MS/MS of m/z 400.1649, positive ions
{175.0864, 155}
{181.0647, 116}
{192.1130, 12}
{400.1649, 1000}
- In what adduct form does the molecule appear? [M+H]+
- Which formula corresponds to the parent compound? C24H21N3O3
- Structural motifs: amide, benzene ring, furan, imidazole
- Report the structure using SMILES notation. Cn1cc(-c2ccco2)nc1CCNC(=O)C1c2ccccc2Oc2ccccc21
- Instrument: Orbitrap ID-X
- Collision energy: 20% (normalized)
